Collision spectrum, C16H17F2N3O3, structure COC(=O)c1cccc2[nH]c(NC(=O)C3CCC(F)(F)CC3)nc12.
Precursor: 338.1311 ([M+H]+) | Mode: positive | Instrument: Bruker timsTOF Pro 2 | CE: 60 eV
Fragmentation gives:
small (up to 5%): [78.034]
medium (5 to 30%): [79.055, 77.039]
large (over 30%): [160.051, 105.045, 132.056, 99.061]
Ion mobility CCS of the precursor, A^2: 181.6
